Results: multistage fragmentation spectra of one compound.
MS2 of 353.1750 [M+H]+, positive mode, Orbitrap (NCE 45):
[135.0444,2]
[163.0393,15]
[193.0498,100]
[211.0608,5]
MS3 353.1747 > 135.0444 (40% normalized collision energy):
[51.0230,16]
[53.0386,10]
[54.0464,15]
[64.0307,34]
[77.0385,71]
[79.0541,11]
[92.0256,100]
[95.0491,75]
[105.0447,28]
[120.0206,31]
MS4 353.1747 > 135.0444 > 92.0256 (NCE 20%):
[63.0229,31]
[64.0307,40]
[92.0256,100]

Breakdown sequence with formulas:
C22H25O4+ -(C14H18O2)-> C8H7O2+ -(C2H3O)-> C6H4O+
formula	C22H24O4
np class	Shikimates and Phenylpropanoids > Flavonoids
smiles	COc1cc(OC)c2c(c1CC=C(C)C)OC(c1ccccc1)CC2=O
name	candidone
reported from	Tephrosia candida, Pongamia pinnata, Tephrosia quercetorum, Tephrosia elata, among others
